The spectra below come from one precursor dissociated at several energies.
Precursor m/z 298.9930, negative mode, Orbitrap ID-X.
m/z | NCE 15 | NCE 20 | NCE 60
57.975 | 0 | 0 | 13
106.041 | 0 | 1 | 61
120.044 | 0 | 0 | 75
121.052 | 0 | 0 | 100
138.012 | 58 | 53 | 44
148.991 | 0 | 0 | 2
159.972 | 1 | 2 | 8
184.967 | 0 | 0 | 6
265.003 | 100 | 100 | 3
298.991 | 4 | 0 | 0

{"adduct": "[M-H]-", "fragments": "138.012 C7H5ClN-, 121.052 C5H5N4-, 120.044 C5H4N4-, 106.041 C5H4N3-, 57.975 CNS-", "formula": "C11H10Cl2N4S", "smiles": "Clc1ccc(Cl)cc1NC1Nc2cc(C)nn2S1"}
